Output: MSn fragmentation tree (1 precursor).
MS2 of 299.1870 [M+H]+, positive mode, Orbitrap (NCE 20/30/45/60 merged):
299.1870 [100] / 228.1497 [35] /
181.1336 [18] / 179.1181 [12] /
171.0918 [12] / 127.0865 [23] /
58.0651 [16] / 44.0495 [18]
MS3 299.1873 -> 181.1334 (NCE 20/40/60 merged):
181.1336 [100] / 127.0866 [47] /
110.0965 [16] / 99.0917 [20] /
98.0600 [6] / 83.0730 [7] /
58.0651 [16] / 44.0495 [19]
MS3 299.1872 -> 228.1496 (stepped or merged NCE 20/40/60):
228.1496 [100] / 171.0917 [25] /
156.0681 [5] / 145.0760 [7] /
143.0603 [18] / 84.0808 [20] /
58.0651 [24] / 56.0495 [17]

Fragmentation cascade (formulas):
C17H23N4O+ -(C7H6N2)-> C10H17N2O+
C17H23N4O+ -(C3H5NO)-> C14H18N3+
{"formula": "C17H22N4O", "smiles": "CN1CCC(N2CCC(c3c[nH]c4ncccc34)CC2)C1=O"}
